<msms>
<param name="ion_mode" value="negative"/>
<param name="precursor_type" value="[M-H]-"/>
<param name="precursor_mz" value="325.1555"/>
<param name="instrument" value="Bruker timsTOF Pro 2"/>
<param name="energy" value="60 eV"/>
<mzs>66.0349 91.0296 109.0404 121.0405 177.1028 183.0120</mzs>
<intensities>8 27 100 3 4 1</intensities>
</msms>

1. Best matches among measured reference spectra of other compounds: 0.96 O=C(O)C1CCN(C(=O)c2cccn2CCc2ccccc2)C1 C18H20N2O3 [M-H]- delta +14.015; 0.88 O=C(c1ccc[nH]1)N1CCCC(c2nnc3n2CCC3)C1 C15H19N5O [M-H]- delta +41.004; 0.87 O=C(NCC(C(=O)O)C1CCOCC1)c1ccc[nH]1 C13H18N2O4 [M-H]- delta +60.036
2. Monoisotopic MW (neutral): 326.1630
3. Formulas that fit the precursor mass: C19H22N2O3 (-0.8 ppm), C16H26ClF3O (+1.1 ppm), C13H24F2N2O5 (-7.8 ppm); 40 CHNOPSFCl formulas within 10 ppm
4. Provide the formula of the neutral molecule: C19H22N2O3
5. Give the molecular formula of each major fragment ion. 109.0404 C5H5N2O-, 91.0296 C5H3N2-, 66.0349 C4H4N-
6. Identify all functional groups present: carboxylic acid, amide, benzene ring, pyrrolidine
7. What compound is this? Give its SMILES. CC1(C(=O)O)CCN(C(=O)c2cccn2CCc2ccccc2)C1
